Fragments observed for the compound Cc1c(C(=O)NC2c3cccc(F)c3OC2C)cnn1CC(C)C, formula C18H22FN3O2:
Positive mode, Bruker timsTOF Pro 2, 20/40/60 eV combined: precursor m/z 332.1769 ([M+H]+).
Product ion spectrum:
332.178[100] 276.115[14] 182.129[6] 151.056[11] 126.067[29]
123.061[15] 109.040[24] 103.055[11] 85.040[3] 83.061[14]
77.039[3] 68.013[2]
Collision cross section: 186.8
